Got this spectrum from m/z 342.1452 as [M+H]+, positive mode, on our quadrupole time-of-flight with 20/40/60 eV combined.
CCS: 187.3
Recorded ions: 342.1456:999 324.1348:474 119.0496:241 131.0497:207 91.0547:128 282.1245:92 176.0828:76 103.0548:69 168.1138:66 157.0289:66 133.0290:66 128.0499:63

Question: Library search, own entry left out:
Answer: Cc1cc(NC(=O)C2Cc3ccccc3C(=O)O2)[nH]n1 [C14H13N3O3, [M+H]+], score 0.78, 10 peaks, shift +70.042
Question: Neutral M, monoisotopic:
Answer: 341.1376
Question: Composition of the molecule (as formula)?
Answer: C18H19N3O4
Question: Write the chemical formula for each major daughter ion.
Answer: 324.1348 C18H18N3O3+; 282.1245 C16H16N3O2+; 131.0497 C9H7O+; 119.0496 C8H7O+; 91.0547 C7H7+
Question: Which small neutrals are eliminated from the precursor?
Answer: H2O (water) to 324.1348
Question: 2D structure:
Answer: O1CCC(c2cc(NC(=O)C3Cc4ccccc4C(=O)O3)n[nH]2)CC1
